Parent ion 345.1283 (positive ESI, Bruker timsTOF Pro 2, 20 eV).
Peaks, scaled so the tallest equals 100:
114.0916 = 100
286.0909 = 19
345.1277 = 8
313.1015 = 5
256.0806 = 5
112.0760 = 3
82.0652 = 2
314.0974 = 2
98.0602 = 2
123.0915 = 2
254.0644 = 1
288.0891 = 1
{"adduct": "[M+H]+", "neutral_mass": "344.1206", "precursor_ion": "C15H22FN2O4S+", "fragments": "313.1015 C14H18FN2O3S+, 286.0909 C13H17FNO3S+, 256.0806 C12H15FNO2S+, 114.0916 C6H12NO+, 112.0760 C6H10NO+", "neutral_losses": "CH4O (methanol) to 313.1015", "formula": "C15H21FN2O4S", "rdbe": "6", "groups": "amide, methoxy, sulfonamide, benzene ring, pyrrolidine, aryl fluoride", "smiles": "Cc1cc(F)ccc1S(=O)(=O)N1CCCC1(COC)C(=O)NC"}
